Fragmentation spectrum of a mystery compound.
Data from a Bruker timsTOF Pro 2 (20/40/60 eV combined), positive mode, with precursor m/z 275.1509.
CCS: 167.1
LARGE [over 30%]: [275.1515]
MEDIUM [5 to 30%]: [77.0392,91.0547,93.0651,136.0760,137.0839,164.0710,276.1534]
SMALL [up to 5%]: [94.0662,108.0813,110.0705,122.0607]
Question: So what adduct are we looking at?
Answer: [M+H]+
Question: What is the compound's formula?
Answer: C14H18N4O2
Question: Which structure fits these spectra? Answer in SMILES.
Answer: CC(C)c1cc(C(=O)N(C)c2cnn(C)c2)cc(O)n1
Question: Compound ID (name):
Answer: 2-hydroxy-N-methyl-N-(1-methyl-1H-pyrazol-4-yl)-6-(propan-2-yl)pyridine-4-carboxamide
